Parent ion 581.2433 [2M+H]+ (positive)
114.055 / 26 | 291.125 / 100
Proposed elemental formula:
C14H15FN4O2
Elemental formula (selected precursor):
C28H31F2N8O4+
What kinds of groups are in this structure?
amide, benzene ring, pyrazole, aryl fluoride
Translate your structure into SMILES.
CC(=O)N(C)CC(=O)Nc1ccc(-n2cccn2)c(F)c1
Instrument:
Bruker timsTOF Pro 2
Collision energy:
20 eV
CCS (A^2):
223.9
